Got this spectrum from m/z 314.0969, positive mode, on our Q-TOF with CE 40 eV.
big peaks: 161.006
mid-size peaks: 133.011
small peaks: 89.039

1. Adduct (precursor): [M+H]+
2. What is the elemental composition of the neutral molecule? C16H15N3O2S
3. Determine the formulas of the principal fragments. 161.006 C9H5OS+, 133.011 C8H5S+
4. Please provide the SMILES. s1c(C(=O)N2CCCCC2c2ncon2)cc2ccccc12
